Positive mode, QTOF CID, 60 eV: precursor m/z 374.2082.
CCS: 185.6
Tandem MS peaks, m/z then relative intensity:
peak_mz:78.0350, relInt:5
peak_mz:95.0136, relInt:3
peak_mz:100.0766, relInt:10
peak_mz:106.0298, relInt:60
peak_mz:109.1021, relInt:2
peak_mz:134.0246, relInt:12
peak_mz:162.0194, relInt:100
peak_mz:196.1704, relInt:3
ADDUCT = [M+H]+
FORMULA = C20H27N3O4
SMILES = O=C(NCC1(CN2CCOCC2)CCCCC1)c1ncoc1-c1ccco1
